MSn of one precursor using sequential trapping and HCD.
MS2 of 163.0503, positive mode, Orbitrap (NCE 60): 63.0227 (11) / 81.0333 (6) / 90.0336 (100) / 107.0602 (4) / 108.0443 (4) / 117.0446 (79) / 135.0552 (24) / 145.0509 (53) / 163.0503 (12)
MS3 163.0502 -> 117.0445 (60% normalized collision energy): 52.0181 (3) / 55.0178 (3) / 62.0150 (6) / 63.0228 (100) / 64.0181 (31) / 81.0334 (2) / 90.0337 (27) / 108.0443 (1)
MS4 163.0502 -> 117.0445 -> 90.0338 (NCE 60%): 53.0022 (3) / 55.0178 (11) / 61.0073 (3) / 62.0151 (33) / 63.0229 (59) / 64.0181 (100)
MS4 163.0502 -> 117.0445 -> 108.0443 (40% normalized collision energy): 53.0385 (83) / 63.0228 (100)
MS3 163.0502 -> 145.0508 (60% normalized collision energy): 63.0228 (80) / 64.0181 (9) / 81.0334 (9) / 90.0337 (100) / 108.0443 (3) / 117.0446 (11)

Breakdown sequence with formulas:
C8H7N2O2+ -(CH2O2)-> C7H5N2+ -(CHN)-> C6H4N+
Identify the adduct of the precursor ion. [M+H]+
Elemental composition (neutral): C8H6N2O2
Top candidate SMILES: O=C(O)c1cccc2[nH]cnc12
